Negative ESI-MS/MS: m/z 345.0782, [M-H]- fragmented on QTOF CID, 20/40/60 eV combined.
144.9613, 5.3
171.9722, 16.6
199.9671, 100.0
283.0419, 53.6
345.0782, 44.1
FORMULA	C15H20Cl2N2O3
FRAGMENTS	283.0419 C13H13Cl2N2O-; 199.9671 C8H4Cl2NO-; 171.9722 C7H4Cl2N-; 144.9613 C6H3Cl2-
RDBE	6
SMILES	O=C(NCc1ccc(Cl)c(Cl)c1)N1CCCC(OCCO)C1
